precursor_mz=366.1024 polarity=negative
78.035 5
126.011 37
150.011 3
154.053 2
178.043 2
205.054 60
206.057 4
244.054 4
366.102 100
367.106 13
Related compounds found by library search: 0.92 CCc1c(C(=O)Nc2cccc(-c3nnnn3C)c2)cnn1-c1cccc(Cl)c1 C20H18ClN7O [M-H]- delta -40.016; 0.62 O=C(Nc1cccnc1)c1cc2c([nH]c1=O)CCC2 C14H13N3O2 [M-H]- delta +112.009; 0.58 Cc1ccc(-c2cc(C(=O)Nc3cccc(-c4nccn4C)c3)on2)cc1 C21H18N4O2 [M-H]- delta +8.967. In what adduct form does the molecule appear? [M-H]-. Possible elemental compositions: C20H18ClN3O2 (+2.5 ppm), C13H23ClN3O5P (+9.0 ppm), C13H23FN3O4PS (-9.3 ppm); 109 CHNOPSFCl formulas within 10 ppm. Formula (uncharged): C20H18ClN3O2. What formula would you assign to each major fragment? 205.054 C11H10ClN2-; 78.035 C5H4N-. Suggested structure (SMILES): CCc1c(C(=O)Nc2ccc3c(c2)COC3)cnn1-c1cccc(Cl)c1. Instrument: Bruker timsTOF Pro 2. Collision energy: stepped 20/40/60 eV. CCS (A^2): 197.0.
